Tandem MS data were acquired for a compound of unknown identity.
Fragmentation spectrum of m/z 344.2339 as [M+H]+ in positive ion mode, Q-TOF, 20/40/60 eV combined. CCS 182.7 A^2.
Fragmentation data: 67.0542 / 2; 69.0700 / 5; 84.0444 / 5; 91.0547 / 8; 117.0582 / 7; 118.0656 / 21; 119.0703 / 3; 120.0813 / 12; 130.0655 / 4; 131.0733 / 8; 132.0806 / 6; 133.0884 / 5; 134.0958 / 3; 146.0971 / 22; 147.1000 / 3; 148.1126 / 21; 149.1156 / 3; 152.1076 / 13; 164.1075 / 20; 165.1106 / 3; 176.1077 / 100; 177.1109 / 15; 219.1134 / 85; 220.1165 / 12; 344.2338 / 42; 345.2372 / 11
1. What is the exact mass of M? 343.2260
2. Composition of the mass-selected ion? C20H30N3O2+
3. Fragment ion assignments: 219.1134 C12H15N2O2+; 176.1077 C11H14NO+; 146.0971 C10H12N+
4. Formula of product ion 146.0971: C10H12N+
5. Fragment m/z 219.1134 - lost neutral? C8H15N
6. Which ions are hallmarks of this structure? 91.0547 = benzyl/tropylium
7. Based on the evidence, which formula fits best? C20H29N3O2
8. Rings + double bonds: 8
9. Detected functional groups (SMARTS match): aniline nitrogen, urea, benzene ring, morpholine
10. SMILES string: O=C(NCc1ccccc1N1CCOCC1)N(C1CCCC1)C1CC1
11. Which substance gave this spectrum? 3-cyclopentyl-3-cyclopropyl-1-{[2-(morpholin-4-yl)phenyl]methyl}urea
